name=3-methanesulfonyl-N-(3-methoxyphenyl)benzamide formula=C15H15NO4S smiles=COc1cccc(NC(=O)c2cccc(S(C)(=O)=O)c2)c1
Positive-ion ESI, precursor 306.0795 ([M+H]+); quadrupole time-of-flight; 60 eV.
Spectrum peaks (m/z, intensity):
s (30-100%): 65.039,76.030,77.038,78.046,79.054,105.034,107.049,109.011,155.016,183.014 | m (5-30%): 81.033,91.054
CCS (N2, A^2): 176.1
